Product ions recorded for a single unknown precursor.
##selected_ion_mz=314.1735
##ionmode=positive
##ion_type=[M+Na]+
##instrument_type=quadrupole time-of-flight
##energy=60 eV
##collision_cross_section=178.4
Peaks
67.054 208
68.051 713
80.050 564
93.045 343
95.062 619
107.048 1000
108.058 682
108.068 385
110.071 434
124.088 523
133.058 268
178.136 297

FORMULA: C17H25NO3
SMILES: Cc1coc(C)c1C(=O)N1CCCC1C1CCCCC1O
